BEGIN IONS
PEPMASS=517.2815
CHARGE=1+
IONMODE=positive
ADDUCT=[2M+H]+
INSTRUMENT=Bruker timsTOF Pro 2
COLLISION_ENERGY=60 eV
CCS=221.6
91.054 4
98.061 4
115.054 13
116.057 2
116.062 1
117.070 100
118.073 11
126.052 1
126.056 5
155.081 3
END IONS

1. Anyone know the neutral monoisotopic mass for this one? 258.1368
2. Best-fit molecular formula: C15H18N2O2
3. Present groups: amide; lactam; benzene ring
4. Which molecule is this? 1-methyl-5-oxo-N-(3-phenylprop-2-en-1-yl)pyrrolidine-3-carboxamide
5. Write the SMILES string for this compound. CN1CC(C(=O)NCC=Cc2ccccc2)CC1=O
